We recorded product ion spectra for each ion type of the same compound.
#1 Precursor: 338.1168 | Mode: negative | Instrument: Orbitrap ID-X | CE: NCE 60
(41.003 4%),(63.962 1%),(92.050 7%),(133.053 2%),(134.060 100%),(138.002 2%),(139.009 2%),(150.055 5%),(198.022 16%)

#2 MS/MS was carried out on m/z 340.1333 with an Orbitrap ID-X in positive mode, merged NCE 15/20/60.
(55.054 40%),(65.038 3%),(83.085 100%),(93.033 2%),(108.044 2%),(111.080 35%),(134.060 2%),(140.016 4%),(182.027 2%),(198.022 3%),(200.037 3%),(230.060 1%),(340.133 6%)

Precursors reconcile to 339.1241 from 338.1168 as [M-H]-, 339.1260 from 340.1333 as [M+H]+.
- Predicted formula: C15H21N3O4S
- Product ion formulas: from the [M-H]- precursor, 198.022 C8H8NO3S-, 134.060 C8H8NO-, 92.050 C6H6N-, 41.003 C2HO-
- Output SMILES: O=S(=O)(NNC(=O)C1CCCCC1)c1ccc(NC(C)=O)cc1
